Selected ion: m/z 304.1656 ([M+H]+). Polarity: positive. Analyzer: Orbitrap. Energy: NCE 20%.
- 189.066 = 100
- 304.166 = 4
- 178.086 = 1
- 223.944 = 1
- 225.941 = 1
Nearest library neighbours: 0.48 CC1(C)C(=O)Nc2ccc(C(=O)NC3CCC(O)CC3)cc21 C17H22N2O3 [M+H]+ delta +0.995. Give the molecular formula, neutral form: C16H21N3O3. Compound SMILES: CC1CCOCCN1C(=O)c1ccc(N2CCNC2=O)cc1.
